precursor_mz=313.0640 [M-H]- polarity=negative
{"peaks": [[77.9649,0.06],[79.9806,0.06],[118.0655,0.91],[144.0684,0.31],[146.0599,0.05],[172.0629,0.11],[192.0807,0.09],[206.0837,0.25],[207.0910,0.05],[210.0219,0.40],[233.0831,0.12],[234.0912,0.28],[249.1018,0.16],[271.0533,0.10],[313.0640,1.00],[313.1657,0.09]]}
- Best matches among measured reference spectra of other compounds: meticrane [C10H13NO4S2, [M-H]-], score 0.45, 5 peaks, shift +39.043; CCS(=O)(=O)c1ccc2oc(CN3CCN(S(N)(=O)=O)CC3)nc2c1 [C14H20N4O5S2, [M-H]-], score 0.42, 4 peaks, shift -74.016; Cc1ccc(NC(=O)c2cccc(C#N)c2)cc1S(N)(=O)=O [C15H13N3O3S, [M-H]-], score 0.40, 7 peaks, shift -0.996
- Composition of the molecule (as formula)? C16H14N2O3S
- What's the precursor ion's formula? C16H13N2O3S-
- Annotated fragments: 271.0533 C14H11N2O2S-, 234.0912 C16H12NO-, 233.0831 C16H11NO-, 192.0807 C14H10N-, 146.0599 C9H8NO-, 118.0655 C8H8N-, 79.9806 H2NO2S-, 77.9649 NO2S-
- Anyone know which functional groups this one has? sulfonamide; benzene ring
- Name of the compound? Valdecoxib
- 2D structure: c1cccc(-c2noc(C)c2-c2ccc(S(N)(=O)=O)cc2)c1
- Which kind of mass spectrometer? Orbitrap ID-X
- CE: NCE 30
